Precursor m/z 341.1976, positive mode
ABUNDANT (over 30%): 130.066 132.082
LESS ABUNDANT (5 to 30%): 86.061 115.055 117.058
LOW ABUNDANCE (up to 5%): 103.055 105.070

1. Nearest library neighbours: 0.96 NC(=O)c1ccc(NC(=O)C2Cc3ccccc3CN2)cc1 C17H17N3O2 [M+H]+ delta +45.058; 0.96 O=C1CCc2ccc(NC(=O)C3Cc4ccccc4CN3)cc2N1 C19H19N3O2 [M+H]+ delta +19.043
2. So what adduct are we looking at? [M+H]+
3. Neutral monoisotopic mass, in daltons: 340.1899
4. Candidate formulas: C19H24N4O2 (+1.2 ppm), C9H25FN10OS (-4.2 ppm), C14H24F4N4O (+5.0 ppm), C12H29N4O5P (+8.1 ppm); 38 CHNOPSFCl formulas within 10 ppm
5. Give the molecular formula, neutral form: C19H24N4O2
6. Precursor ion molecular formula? C19H25N4O2+
7. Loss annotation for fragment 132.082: C10H15N3O2
8. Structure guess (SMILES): CC(=O)N1Cc2ccccc2CC1C(=O)NCCCn1ccnc1C
9. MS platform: Bruker timsTOF Pro 2
10. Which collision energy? 60 eV
11. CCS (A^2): 177.4
